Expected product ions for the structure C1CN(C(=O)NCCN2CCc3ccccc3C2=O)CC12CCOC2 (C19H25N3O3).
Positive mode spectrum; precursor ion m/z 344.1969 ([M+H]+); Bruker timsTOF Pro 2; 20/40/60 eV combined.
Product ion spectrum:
103.0551 4 C8H7+
105.0708 3 C8H9+
128.0505 6 C9H6N+
128.1077 52 C7H14NO+
130.0662 12 C9H8N+
131.0497 8 C9H7O+
146.0610 8 C9H8NO+
173.1084 5 C11H13N2+
174.0922 85 C11H12NO+
197.1293 7 C10H17N2O2+
217.0983 100 C12H13N2O2+
344.1978 21 C19H26N3O3+
CCS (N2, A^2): 188.1
